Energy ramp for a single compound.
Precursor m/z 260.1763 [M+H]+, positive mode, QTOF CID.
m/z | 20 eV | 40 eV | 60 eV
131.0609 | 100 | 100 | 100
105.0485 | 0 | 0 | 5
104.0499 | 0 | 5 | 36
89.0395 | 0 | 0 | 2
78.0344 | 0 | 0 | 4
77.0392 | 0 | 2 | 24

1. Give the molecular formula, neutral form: C15H21N3O
2. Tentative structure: OCC1CCC(NCc2ccc3[nH]cnc3c2)CC1
3. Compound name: [(1r,4r)-4-{[(1H-1,3-benzodiazol-5-yl)methyl]amino}cyclohexyl]methanol
